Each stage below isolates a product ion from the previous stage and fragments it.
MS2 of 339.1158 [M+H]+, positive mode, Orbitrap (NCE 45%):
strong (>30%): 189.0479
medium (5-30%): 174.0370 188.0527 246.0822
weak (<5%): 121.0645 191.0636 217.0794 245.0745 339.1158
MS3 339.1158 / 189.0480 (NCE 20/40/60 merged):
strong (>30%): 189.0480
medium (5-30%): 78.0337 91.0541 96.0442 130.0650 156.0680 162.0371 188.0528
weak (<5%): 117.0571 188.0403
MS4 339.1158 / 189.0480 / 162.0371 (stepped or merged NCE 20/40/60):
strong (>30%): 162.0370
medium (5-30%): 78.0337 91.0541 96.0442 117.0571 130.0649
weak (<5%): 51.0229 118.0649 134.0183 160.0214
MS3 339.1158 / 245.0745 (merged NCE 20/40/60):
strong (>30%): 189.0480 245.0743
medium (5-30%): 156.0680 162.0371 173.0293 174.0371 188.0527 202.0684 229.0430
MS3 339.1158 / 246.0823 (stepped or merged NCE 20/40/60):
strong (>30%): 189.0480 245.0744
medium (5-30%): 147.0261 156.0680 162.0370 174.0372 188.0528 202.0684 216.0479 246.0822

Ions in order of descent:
C19H19N2O2S+, minus C9H10O2 gives C10H9N2S+, minus CHN gives C9H8NS+
C19H19N2O2S+, minus C6H6O gives C13H13N2OS+
C19H19N2O2S+, minus C6H5O gives C13H14N2OS+
1. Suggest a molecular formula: C19H18N2O2S
2. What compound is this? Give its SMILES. CC(Oc1ccccc1)C(=O)NCc1cncc(-c2cccs2)c1
